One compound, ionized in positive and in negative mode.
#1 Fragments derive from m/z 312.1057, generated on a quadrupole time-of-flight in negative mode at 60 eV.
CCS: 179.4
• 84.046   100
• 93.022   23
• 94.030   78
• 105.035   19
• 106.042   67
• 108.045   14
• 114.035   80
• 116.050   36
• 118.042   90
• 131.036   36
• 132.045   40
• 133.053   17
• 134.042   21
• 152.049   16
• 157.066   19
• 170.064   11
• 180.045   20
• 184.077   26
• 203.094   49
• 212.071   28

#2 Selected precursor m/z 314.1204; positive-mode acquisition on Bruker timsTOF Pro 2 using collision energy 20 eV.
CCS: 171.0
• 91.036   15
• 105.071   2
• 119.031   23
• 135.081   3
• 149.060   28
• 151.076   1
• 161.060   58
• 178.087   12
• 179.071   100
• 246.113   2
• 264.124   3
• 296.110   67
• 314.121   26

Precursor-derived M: 313.1130 from 312.1057 as [M-H]-; 313.1131 from 314.1204 as [M+H]+.
1. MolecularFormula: C15H17F2NO4
2. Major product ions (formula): from the [M+H]+ precursor, 296.110 C15H16F2NO3+, 161.060 C10H9O2+, 149.060 C9H9O2+, 119.031 C5H5F2O+, 91.036 C4H5F2+
3. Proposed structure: COc1cc(C(=O)O)ccc1CCNC(=O)C1(C)CC1(F)F
